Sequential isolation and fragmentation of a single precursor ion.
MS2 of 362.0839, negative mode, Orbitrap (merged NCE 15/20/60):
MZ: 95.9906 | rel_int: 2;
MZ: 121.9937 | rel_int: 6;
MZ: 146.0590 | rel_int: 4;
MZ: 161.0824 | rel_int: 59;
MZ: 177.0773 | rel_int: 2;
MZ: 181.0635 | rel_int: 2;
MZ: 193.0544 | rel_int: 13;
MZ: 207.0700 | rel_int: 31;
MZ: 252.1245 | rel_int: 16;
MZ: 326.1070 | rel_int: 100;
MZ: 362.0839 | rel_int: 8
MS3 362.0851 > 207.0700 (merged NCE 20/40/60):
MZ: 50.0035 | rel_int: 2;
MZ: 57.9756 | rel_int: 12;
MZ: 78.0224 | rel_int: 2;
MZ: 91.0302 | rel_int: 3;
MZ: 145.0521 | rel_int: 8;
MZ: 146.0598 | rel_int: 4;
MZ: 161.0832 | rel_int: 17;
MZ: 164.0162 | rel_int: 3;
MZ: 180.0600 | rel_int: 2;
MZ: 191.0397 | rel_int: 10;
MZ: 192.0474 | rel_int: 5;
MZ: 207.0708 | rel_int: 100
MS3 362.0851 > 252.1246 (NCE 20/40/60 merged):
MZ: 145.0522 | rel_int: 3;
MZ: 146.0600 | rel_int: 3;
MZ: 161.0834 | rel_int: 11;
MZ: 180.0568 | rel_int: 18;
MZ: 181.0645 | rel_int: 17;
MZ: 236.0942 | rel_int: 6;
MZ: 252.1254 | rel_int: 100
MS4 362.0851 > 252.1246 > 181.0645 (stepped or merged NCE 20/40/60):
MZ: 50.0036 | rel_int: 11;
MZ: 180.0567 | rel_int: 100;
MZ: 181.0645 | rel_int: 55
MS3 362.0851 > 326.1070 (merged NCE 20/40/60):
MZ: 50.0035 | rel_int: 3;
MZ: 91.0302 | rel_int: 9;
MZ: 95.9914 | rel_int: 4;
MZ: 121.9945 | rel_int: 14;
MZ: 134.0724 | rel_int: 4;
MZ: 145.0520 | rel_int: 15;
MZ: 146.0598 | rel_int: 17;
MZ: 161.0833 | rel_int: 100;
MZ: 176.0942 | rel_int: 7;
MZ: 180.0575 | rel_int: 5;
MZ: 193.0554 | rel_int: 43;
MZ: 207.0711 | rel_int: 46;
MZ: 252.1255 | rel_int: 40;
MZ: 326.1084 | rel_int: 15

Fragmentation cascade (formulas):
C16H17ClN5OS- -(ClH)-> C16H16N5OS-
adduct	[M+Cl]-
formula	C16H17N5OS
smiles	CC(C)c1nnc2ccc(SCC(=O)Nc3ccccc3)nn12
